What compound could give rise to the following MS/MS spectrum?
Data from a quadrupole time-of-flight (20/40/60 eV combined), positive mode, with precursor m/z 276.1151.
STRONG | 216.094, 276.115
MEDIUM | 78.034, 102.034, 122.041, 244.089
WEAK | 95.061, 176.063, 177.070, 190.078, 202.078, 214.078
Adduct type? [M+H]+. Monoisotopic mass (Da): 275.1070. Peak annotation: 244.089 C13H11FN3O+, 216.094 C12H11FN3+, 202.078 C11H9FN3+. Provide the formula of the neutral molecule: C14H14FN3O2. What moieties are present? ester, methoxy, benzene ring, aryl fluoride. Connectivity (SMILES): O(C)C(=O)C1CCc2nnc(-c3ccccc3F)n2C1.
